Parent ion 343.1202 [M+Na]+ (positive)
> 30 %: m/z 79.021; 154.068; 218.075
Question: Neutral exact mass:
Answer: 320.1307
Question: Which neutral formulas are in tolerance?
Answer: C15H20N4O2S (+0.9 ppm), C23H16N2 (-1.2 ppm), C10H15F3N8O (-3.5 ppm), C12H18F2N4O4 (+4.3 ppm); 24 CHNOPSFCl formulas within 5 ppm
Question: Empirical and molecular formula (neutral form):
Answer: C15H20N4O2S
Question: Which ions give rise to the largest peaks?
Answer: 154.068 C8H12NS+
Question: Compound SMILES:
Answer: Cc1nc(C(=O)NC(C)(C)c2nc(C)c(C)s2)c(=O)[nH]c1C
Question: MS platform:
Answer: Orbitrap ID-X
Question: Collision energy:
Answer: NCE 60
